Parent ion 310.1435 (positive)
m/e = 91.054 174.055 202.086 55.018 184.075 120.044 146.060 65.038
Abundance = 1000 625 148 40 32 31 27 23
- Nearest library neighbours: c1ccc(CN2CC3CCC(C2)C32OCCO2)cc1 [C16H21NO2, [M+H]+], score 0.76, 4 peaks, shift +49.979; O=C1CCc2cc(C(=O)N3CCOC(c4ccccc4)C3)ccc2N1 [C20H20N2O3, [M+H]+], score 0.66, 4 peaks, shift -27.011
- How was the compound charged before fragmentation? [M+H]+
- Molecule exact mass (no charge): 309.1365
- Possible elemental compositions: C17H21F2NS (-0.2 ppm), C19H19NO3 (-0.9 ppm), C13H20N5O2P (+2.5 ppm), C14H28ClNS2 (+3.4 ppm), C12H16FN7O2 (+4.1 ppm); 18 CHNOPSFCl formulas within 5 ppm
- Formula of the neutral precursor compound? C19H19NO3
- Fragment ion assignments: 202.086 C12H12NO2+; 174.055 C10H8NO2+; 91.054 C7H7+
- Can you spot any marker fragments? 91.054 = benzyl/tropylium
- Proposed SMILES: O=c1c(CCCOCc2ccccc2)c(O)[nH]c2ccccc12
- Which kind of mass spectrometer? Orbitrap ID-X
- Which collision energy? 60% (normalized)
